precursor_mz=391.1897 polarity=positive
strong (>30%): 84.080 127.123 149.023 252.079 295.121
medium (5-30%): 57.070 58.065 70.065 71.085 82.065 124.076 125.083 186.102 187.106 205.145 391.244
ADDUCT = [M+H]+
FORMULA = C20H27ClN4O2
SMILES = Cc1cc(C)n(CCN2CCCN(C(=O)COc3ccc(Cl)cc3)CC2)n1
INSTRUMENT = Orbitrap ID-X
COLLISION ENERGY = NCE 45
